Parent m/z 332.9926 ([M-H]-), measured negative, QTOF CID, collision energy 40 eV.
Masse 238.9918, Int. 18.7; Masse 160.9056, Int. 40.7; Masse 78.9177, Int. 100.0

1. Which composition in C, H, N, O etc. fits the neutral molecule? C11H15BrN2O3S
2. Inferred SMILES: c1(Br)csc(C(C(=O)NOC)N2CCOCC2)c1
